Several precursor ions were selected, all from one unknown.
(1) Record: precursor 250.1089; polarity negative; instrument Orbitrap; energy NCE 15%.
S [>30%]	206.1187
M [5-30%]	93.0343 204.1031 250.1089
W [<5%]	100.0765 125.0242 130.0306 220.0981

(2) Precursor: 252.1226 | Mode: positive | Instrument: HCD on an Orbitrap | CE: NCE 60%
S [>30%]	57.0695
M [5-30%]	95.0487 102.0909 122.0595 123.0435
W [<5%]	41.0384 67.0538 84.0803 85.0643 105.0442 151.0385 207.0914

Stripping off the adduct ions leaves 251.1162 from 250.1089 as [M-H]-, 251.1153 from 252.1226 as [M+H]+.
{"formula": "C13H17NO4", "fragments": "from the [M-H]- precursor, 220.0981 C12H14NO3-, 206.1187 C12H16NO2-, 204.1031 C12H14NO2-, 93.0343 C6H5O-", "smiles": "c1cc(C(NC(=O)C(C)(C)C)C(=O)O)ccc1O"}
